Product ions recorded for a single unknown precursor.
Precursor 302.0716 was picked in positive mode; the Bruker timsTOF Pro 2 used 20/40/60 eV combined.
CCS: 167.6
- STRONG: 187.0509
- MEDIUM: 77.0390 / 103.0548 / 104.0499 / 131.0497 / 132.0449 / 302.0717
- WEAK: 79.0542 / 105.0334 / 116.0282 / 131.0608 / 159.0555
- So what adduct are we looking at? [M+H]+
- Assigned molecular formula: C13H11N5O2S
- Structure, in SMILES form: Cc1nnc(NC(=O)c2cc(-c3ccccc3O)n[nH]2)s1
- Assigned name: 3-(2-hydroxyphenyl)-N-(5-methyl-1,3,4-thiadiazol-2-yl)-1H-pyrazole-5-carboxamide
